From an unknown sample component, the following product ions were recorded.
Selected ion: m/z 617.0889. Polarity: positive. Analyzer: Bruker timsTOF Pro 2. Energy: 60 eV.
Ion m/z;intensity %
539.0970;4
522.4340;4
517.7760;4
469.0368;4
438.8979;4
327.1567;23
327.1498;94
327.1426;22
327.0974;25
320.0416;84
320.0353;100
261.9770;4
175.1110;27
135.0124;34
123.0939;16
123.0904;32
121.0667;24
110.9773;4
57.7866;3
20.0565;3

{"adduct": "[2M+Na]+", "neutral_mass": "297.0493", "formula": "C13H15NO3S2", "rdbe": "7", "smiles": "COc1cccc(CS(=O)(=O)Cc2csc(C)n2)c1"}
